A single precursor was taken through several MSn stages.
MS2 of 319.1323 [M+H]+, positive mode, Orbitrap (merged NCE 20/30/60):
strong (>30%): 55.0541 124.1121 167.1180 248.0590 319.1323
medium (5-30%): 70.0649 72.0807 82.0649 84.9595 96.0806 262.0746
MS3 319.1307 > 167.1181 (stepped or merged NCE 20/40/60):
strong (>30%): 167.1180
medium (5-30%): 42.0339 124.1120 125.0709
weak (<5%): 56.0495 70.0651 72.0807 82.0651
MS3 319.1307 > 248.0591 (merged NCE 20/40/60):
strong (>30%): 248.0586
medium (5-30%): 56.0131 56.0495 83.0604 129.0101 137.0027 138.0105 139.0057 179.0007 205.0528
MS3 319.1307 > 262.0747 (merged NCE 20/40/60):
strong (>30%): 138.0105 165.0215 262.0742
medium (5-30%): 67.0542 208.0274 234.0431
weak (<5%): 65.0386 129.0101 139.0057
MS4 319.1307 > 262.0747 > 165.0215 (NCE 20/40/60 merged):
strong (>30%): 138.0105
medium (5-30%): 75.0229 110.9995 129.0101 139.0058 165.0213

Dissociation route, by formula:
C16H20ClN4O+ -(C4H9N)-> C12H11ClN3O+
C16H20ClN4O+ -(C3H7N)-> C13H13ClN3O+
FORMULA: C16H19ClN4O
SMILES: Clc1cccc(-c2nnc(NC3CCN(C4CC4)CC3)o2)c1
